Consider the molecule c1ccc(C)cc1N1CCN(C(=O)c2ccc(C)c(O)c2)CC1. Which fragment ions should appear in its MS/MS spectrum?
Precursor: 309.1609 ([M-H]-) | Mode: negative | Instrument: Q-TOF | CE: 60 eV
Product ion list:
```
106.043; 100 [C7H6O-]
107.051; 56 [C7H7O-]
160.040; 28 [C9H6NO2-]
132.047; 21 [C8H6NO-]
106.067; 14 [C7H8N-]
133.065; 9
149.061; 7 [C9H9O2-]
173.047; 7 [C10H7NO2-]
105.034; 7 [C7H5O-]
176.070; 5 [C10H10NO2-]
135.044; 4 [C8H7O2-]
132.081; 3 [C9H10N-]
188.069; 3
162.057; 2 [C9H8NO2-]
```
